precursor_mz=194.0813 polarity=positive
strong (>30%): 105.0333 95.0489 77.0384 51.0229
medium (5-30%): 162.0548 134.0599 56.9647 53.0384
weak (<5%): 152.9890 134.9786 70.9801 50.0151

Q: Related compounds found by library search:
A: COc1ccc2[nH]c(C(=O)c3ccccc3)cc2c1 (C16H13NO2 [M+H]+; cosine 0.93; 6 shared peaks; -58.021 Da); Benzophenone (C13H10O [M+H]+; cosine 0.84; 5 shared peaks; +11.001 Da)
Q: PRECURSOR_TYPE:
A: [M+H]+
Q: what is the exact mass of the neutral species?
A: 193.0739
Q: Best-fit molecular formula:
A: C10H11NO3
Q: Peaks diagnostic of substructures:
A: 105.0333 = benzoyl; 77.0384 = phenyl
Q: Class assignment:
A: Benzenoids > Benzene and substituted derivatives
Q: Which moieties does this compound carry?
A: carboxylic acid, amide, benzene ring
Q: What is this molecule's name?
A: N-Benzoyl-DL-alanine
Q: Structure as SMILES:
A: CC(NC(=O)c1ccccc1)C(=O)O
Q: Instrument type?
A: Orbitrap ID-X, MSn scans merged into one pseudo-MS2
Q: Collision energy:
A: stepped or merged NCE 15/20/40/60
